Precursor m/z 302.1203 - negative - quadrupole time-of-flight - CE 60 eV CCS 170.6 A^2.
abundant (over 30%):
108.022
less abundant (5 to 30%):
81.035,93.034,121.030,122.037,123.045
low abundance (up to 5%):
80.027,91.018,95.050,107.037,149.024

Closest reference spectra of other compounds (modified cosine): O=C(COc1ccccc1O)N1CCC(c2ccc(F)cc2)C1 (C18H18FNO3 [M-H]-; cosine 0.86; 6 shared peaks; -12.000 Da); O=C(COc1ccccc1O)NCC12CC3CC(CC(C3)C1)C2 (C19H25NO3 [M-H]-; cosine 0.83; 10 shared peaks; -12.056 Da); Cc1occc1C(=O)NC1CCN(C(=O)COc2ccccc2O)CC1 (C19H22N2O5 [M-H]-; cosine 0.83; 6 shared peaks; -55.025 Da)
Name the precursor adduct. [M-H]-
Formula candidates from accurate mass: C10H18FN7OS (-0.6 ppm), C17H18FNO3 (+1.7 ppm), C11H20F3NO5 (-5.9 ppm), C15H15F2N5 (-6.5 ppm), C10H15F2N7O2 (+6.8 ppm); 35 CHNOPSFCl formulas within 10 ppm
Deduce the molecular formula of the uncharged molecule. C17H18FNO3
Annotated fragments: 123.045 C7H7O2-; 122.037 C7H6O2-; 121.030 C7H5O2-; 108.022 C6H4O2-; 93.034 C6H5O-; 91.018 C6H3O-; 81.035 C5H5O-; 80.027 C5H4O-
Molecule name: N-[3-(3-fluorophenyl)propyl]-2-(2-hydroxyphenoxy)acetamide
Enter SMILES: O=C(COc1ccccc1O)NCCCc1cccc(F)c1
